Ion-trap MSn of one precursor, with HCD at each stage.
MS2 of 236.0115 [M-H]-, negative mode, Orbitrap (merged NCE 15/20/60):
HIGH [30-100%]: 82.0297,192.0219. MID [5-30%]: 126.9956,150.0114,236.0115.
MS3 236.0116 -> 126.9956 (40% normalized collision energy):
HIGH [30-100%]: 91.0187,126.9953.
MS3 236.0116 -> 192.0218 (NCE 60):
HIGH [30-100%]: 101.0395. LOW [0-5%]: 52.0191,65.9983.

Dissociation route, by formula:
C11H7ClNO3- -(CO2)-> C10H7ClNO-
Formula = C11H8ClNO3
Smiles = c1ccc(Cl)c(-c2noc(C)c2C(=O)O)c1
